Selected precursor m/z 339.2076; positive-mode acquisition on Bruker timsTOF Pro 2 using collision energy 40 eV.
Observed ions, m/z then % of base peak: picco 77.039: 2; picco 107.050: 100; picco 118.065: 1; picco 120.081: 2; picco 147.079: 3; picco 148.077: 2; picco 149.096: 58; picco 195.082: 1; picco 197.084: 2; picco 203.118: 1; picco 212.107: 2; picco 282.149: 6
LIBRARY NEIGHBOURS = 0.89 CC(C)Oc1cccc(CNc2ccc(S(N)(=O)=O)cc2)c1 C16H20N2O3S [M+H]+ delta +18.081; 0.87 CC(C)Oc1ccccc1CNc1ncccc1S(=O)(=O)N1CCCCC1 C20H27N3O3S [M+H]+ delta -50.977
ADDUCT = [M+H]+
CANDIDATE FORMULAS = C21H26N2O2 (+2.6 ppm), C16H26F4N2O (+6.5 ppm), C16H24F2N6 (-8.1 ppm); 30 CHNOPSFCl formulas within 10 ppm
FORMULA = C21H26N2O2
DIAGNOSTIC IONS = 107.050 = hydroxybenzyl; 77.039 = phenyl
GROUPS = amide; aniline nitrogen; benzene ring
SMILES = CCCOc1ccc(CNc2cc(C(=O)NC3CC3)ccc2C)cc1
NAME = N-cyclopropyl-4-methyl-3-{[(4-propoxyphenyl)methyl]amino}benzamide
